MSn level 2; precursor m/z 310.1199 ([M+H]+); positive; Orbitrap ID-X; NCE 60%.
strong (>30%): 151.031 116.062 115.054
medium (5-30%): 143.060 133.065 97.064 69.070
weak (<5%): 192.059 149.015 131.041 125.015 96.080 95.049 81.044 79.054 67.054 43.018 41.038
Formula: C16H20ClNO3
Smiles: O=C(NCC1(O)CCOCC1)C1(c2ccc(Cl)cc2)CC1
